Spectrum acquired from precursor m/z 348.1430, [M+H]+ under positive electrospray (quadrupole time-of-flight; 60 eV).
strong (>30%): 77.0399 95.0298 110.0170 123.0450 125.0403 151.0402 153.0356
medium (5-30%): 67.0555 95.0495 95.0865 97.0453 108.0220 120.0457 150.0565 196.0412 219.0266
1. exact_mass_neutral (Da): 347.1344
2. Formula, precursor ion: C16H21F3NO4+
3. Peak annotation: 95.0865 C7H11+, 95.0495 C6H7O+, 67.0555 C5H7+
4. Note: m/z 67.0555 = C5H7+
5. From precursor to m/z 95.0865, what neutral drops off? C9H10F3NO4
6. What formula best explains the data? C16H20F3NO4
7. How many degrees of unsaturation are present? 6
8. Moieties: amide, methoxy, benzene ring, trifluoromethyl
9. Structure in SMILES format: COc1ccc(OC(F)(F)F)c(C(=O)NC2CCOC(C)(C)C2)c1
